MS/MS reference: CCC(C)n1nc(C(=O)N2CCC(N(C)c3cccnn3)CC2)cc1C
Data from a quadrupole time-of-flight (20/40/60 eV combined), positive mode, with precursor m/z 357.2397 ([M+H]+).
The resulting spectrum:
mz;Rel. Int. %
109.0401;100
110.0720;3
165.1030;75
248.1764;17
357.2403;62
